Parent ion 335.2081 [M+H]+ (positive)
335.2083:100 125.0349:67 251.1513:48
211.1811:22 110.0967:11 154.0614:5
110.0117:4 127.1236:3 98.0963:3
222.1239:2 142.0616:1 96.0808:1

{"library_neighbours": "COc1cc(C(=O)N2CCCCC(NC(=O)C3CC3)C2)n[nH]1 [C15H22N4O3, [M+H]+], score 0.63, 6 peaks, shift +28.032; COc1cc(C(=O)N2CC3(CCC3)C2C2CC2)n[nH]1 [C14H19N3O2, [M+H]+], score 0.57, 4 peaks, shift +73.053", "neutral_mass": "334.2005", "candidate_formulas": "C17H26N4O3 (+1.0 ppm), C11H27N8O2P (+4.1 ppm), C16H31ClN2O3 (-4.5 ppm), C12H26F4N4O2 (+4.9 ppm); 20 CHNOPSFCl formulas within 10 ppm", "formula": "C17H26N4O3", "rdbe": "7", "smiles": "C(C)(C)CC(=O)N1CCC2(CCN(C(=O)c3cc(OC)[nH]n3)C2)C1", "instrument": "Bruker timsTOF Pro 2", "collision_energy": "stepped 20/40/60 eV", "ccs": "179.1"}
